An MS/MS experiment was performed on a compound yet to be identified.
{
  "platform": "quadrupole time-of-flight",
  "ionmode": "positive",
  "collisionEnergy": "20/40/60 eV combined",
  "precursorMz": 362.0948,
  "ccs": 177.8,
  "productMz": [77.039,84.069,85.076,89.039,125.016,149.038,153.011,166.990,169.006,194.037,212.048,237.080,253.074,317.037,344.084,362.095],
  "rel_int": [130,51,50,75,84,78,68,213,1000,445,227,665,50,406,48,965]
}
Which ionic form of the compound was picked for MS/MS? [M+H]+. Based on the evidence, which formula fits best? C14H20ClN3O4S. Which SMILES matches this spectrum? C1CN(Cc2c(Cl)cccc2C(=O)O)CCN1S(=O)(=O)N(C)C.
